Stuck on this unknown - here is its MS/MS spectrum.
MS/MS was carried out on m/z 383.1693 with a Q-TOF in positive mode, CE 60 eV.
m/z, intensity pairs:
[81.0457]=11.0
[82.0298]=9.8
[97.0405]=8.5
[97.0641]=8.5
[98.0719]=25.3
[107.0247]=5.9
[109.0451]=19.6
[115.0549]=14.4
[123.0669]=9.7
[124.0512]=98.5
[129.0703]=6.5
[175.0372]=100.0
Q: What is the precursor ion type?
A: [M+H]+
Q: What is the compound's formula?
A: C18H21F3N4O2
Q: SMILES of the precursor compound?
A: Cn1ncc(C(=O)N2CCCC2(C)Cc2ccc(OC(F)(F)F)cc2)c1N
